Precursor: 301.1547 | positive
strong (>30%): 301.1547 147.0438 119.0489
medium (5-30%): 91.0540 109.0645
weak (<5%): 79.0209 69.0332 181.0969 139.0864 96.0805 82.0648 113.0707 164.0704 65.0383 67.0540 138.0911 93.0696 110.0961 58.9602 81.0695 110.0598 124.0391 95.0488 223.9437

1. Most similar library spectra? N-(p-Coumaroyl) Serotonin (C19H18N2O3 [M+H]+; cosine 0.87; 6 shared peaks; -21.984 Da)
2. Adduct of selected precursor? [M+H]+
3. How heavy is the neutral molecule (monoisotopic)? 300.1474
4. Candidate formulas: C17H20N2O3 (+0.1 ppm), C12H21ClN6O (+3.0 ppm), C11H26Cl2N4O (-3.1 ppm), C12H20F4N2O2 (+4.4 ppm); 15 CHNOPSFCl formulas within 5 ppm
5. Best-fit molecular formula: C17H20N2O3
6. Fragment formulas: 147.0438 C9H7O2+; 119.0489 C8H7O+; 91.0540 C7H7+
7. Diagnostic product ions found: 91.0540 = benzyl/tropylium
8. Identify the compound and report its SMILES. O=C1CC2(CCN(C(=O)c3ccc4c(c3)COC4)CC2)CN1
9. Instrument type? Orbitrap ID-X
10. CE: stepped or merged NCE 20/45/60
